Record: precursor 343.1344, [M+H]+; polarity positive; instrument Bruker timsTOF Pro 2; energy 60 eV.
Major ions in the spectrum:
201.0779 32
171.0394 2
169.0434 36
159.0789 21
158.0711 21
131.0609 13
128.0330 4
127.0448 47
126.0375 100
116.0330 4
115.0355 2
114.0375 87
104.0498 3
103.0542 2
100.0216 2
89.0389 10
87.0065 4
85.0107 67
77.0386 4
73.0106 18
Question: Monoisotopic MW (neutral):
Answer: 342.1263
Question: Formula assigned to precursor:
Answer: C16H19N6OS+
Question: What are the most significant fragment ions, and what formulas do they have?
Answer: 127.0448 C6H9NS+; 126.0375 C6H8NS+; 114.0375 C5H8NS+
Question: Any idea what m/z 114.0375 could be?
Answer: C5H8NS+
Question: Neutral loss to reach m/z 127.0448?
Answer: C10H10N5O
Question: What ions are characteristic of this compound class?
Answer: 77.0386 = phenyl
Question: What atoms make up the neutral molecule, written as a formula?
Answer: C16H18N6OS
Question: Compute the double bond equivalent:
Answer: 11
Question: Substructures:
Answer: urea; benzene ring; thiazole
Question: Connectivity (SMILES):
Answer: C(NC(=O)NCc1cccc(-n2cncn2)c1)c1sc(C)nc1C
